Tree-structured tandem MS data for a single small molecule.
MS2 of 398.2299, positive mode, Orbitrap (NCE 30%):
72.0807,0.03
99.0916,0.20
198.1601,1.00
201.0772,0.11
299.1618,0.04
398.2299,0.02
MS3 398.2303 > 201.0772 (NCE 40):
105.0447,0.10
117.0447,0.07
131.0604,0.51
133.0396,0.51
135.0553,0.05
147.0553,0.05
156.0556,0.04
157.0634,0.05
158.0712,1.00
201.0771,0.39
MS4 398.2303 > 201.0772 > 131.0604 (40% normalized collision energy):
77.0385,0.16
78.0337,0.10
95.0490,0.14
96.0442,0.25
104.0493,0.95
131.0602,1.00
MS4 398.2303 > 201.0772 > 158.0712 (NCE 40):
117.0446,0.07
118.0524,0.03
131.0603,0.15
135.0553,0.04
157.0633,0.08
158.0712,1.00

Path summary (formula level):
C20H28N7O2+ -(C10H19N3O)-> C10H9N4O+ -(CHNO)-> C9H8N3+
{"adduct": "[M+H]+", "formula": "C20H27N7O2", "smiles": "O=C(CN1CCN(C(=O)NCc2cccnc2-n2ccnc2)CC1)N1CCCC1"}
